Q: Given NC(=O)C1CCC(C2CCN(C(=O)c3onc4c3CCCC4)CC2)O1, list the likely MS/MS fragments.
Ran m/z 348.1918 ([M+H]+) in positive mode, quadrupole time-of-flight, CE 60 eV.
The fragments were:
abundant (> 30 %): 150.0556 [C8H8NO2+], 80.0127 [C4H2NO+], 91.0541 [C7H7+]
less abundant (5–30 %): 77.0383 [C6H5+], 94.0650 [C6H8N+], 122.0603 [C7H8NO+], 93.0700 [C7H9+], 79.0540 [C6H7+], 67.0541 [C5H7+], 119.0857 [C9H11+], 81.0329 [C5H5O+], 81.0696 [C6H9+], 117.0703, 103.0543, 105.0707 [C8H9+], 108.0807 [C7H10N+]
low abundance (≤ 5 %): 151.0870 [C8H11N2O+], 107.0853 [C8H11+], 95.0496 [C6H7O+], 109.1017 [C8H13+]
Ion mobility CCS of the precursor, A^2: 177.9
